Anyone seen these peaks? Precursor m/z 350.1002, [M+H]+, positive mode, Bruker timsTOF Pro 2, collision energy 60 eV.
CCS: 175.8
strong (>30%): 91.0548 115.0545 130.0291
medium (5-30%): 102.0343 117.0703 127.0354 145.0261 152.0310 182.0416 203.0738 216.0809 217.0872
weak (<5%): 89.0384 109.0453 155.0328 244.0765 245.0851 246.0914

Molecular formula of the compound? C18H14F3NO3. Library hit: 2-[2-(trifluoromethyl)benzoyl]-1,2,3,4-tetrahydroisoquinoline-7-carboxylic acid. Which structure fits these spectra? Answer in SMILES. O=C(O)c1ccc2c(c1)CN(C(=O)c1ccccc1C(F)(F)F)CC2.
